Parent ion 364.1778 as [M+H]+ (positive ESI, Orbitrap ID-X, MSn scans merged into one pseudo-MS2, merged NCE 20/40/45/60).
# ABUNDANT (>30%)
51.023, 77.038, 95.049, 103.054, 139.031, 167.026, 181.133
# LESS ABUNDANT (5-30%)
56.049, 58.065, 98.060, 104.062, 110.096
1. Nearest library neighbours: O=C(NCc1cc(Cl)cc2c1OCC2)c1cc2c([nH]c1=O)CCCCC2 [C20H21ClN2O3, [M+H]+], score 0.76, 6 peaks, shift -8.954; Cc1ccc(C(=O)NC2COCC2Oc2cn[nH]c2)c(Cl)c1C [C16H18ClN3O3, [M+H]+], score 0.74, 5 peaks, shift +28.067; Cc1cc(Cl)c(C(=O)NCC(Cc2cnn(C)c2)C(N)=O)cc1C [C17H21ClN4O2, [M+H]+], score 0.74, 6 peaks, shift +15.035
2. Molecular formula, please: C19H26ClN3O2
3. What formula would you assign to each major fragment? 181.133 C10H17N2O+, 167.026 C9H8ClO+, 139.031 C8H8Cl+, 103.054 C8H7+, 98.060 C5H8NO+, 95.049 C6H7O+, 77.038 C6H5+, 51.023 C4H3+
4. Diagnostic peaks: 77.038 = phenyl
5. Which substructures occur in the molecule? amide; lactam; tertiary amine; benzene ring; piperidine; aryl chloride
6. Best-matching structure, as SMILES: Cc1cc(Cl)c(C(=O)NC2CCN(C3CCN(C)C3=O)CC2)cc1C
